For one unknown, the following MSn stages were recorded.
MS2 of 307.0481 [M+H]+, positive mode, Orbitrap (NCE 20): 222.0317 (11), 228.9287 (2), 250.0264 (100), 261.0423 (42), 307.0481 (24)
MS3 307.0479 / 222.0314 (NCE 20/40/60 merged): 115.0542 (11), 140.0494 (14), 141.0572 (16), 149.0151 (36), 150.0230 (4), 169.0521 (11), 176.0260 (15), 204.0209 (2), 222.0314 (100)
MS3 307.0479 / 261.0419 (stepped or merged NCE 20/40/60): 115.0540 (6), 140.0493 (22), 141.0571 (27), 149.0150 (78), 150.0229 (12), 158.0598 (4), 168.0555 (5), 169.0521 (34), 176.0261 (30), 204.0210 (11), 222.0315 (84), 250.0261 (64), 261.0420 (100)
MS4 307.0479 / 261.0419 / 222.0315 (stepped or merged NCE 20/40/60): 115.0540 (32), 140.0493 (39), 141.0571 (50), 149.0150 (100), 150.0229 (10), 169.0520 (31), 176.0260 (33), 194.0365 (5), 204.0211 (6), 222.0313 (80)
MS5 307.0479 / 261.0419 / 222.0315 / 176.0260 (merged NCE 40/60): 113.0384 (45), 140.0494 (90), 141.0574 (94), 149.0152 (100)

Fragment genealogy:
C14H12ClN2O4+, minus CH2O2 gives C13H10ClN2O2+, minus C2HN gives C11H9ClNO2+, minus CH2O2 gives C10H7ClN+
1. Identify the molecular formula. C14H11ClN2O4
2. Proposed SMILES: c1(Cl)cccc(-c2cnc(C(=O)NCC(=O)O)c(O)c2)c1
3. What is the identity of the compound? Vadadustat
